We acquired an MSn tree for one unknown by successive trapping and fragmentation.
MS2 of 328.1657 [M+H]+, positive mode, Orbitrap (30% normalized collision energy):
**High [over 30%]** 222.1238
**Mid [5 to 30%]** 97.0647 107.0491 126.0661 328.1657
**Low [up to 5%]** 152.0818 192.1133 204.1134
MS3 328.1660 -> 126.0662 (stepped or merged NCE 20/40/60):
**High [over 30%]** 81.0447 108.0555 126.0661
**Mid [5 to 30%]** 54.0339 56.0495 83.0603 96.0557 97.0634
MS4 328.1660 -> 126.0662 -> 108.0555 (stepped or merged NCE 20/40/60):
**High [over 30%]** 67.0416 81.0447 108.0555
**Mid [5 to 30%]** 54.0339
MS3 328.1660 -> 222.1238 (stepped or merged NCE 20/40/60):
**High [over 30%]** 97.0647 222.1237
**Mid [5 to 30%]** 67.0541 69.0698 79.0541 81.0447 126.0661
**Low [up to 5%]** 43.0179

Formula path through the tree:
C18H22N3O3+ -(C13H14O2)-> C5H8N3O+ -(H2O)-> C5H6N3+
C18H22N3O3+ -(C7H6O)-> C11H16N3O2+
{"formula": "C18H21N3O3", "smiles": "OCc1ccnc(N2Cc3ccccc3OC3(CCOCC3)C2)n1"}
